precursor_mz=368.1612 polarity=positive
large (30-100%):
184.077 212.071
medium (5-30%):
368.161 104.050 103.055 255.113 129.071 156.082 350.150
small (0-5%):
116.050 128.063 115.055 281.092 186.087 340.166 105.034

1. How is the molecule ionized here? [M+H]+
2. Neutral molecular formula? C20H21N3O4
3. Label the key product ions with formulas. 350.150 C20H20N3O3+; 255.113 C15H15N2O2+; 212.071 C13H10NO2+; 184.077 C12H10NO+; 156.082 C11H10N+
4. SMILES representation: CC(C)N1C(=O)CC(NC(=O)c2nc(-c3ccccc3)oc2C2CC2)C1=O
5. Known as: 5-cyclopropyl-N-[2,5-dioxo-1-(propan-2-yl)pyrrolidin-3-yl]-2-phenyl-1,3-oxazole-4-carboxamide
6. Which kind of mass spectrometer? Bruker timsTOF Pro 2
7. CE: stepped 20/40/60 eV
8. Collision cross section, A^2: 195.5
